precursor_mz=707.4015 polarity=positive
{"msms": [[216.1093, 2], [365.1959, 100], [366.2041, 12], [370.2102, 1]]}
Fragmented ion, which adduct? [2M+Na]+
Neutral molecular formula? C19H26N4O2
Which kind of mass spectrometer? Bruker timsTOF Pro 2
Which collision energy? 40 eV
CCS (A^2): 280.9
